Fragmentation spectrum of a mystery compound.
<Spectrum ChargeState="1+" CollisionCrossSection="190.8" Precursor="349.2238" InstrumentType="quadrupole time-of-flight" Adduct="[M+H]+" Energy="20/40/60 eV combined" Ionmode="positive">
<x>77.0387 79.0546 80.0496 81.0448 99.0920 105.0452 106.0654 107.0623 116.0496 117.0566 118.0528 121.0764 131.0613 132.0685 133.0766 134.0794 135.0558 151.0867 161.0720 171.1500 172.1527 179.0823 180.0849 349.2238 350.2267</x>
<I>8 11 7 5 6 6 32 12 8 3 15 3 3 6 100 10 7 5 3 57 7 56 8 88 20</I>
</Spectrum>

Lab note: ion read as [M+H]+, so M = 349.2238 - 1.0073 = 348.2165 Da.
A 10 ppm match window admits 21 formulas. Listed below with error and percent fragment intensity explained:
C18H28N4O3 +1.1 ppm, 88%
C16H25FN8 -6.0 ppm, 72%
C14H24N10O +8.8 ppm, 88%
C13H26F2N8O -9.3 ppm, 59%
Fragments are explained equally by C18H28N4O3 and C14H24N10O; identified formula C18H28N4O3 (+1.1 ppm, RDBE 7).
So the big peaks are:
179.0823 C9H11N2O2+, loss of C9H18N2O
171.1500 C9H19N2O+, loss of C9H10N2O2
133.0766 C8H9N2+, loss of C10H20N2O3
118.0528 C7H6N2+, loss of C11H23N2O3
107.0623 C6H7N2+, loss of C12H22N2O3
106.0654 C7H8N+, loss of C11H21N3O3
79.0546 C6H7+, loss of C12H22N4O3
Formula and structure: C18H28N4O3; C1COCC1CN1CCN(C(=O)c2c[nH]nc2C2CCOCC2)CC1
